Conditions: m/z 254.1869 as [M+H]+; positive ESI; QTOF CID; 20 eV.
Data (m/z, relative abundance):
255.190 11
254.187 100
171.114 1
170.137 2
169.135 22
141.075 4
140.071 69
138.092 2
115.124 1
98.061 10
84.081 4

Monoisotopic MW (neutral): 253.1790. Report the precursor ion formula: C13H24N3O2+. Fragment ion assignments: 169.135 C9H17N2O+; 140.071 C7H10NO2+; 98.061 C5H8NO+; 84.081 C5H10N+. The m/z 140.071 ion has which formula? C7H10NO2+. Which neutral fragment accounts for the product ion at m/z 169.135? C4H7NO. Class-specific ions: 84.081 = tetrahydropyridinium (piperidine type). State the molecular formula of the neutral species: C13H23N3O2. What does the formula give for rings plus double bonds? 4. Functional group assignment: amide; lactam; secondary amine; piperidine. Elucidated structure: CNC1CCCN(C(=O)CCN2CCCC2=O)C1. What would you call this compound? 1-{3-[3-(methylamino)piperidin-1-yl]-3-oxopropyl}pyrrolidin-2-one.
